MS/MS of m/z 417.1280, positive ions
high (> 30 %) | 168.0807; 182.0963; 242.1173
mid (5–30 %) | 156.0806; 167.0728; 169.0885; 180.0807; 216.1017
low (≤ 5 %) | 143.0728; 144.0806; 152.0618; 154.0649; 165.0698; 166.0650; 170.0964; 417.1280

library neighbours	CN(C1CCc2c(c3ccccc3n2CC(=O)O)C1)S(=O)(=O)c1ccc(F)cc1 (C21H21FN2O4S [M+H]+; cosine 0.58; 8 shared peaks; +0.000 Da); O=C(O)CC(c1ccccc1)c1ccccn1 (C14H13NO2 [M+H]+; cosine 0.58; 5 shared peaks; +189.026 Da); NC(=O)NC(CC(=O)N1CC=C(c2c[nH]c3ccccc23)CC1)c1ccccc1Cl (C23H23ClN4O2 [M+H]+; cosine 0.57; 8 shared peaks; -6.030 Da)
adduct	[M+H]+
neutral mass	416.1206
formula	C21H21FN2O4S
precursor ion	C21H22FN2O4S+
smiles	O=C(O)CCn1c2c(c3ccccc31)CC(NS(=O)(=O)c1ccc(F)cc1)CC2
name	Ramatroban
instrument	Orbitrap ID-X, MSn scans merged into one pseudo-MS2
collision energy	merged NCE 20/30/40/60
